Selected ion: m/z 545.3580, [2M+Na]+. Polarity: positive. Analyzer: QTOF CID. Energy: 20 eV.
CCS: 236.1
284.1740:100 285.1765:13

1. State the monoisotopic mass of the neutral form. 261.1841
2. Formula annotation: C15H23N3O
3. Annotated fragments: 284.1740 C15H23N3NaO+
